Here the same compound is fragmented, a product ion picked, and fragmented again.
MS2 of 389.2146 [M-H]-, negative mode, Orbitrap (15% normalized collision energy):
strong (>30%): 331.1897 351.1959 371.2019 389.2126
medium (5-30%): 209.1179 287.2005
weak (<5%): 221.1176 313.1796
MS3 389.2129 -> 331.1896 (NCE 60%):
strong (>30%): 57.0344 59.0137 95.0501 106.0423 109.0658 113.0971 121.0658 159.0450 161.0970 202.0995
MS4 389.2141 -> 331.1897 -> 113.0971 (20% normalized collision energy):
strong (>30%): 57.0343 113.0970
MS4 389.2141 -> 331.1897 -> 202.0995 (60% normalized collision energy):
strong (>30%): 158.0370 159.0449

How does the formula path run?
C20H31F2O5- -(F2H4O)-> C20H27O4- -(C13H14O3)-> C7H13O-
C20H31F2O5- -(F2H4O)-> C20H27O4- -(C7H13O2)-> C13H14O2-
Formula: C20H32F2O5
Smiles: FC(F)(CCCC)C1(O)CCC2C(CC(=O)C2CCCCCCC(=O)O)O1
Name: Lubiprostone
